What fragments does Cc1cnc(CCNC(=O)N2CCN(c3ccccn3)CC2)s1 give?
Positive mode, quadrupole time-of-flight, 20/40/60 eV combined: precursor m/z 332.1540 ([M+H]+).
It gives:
m/z         norm. int.  label
73.012      6
78.035      3           C5H4N+
113.030     5           C5H7NS+
121.077     28          C7H9N2+
126.038     46          C6H8NS+
147.092     3           C9H11N2+
164.119     54          C9H14N3+
169.044     100         C7H9N2OS+
190.098     2           C10H12N3O+
332.155     5           C16H22N5OS+
